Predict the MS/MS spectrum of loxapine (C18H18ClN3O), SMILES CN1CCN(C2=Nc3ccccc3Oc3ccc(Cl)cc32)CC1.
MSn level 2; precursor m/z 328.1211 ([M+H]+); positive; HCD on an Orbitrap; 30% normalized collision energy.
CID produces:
strong (>30%): 271.0628
medium (5-30%): 84.0806 297.0785 328.1207
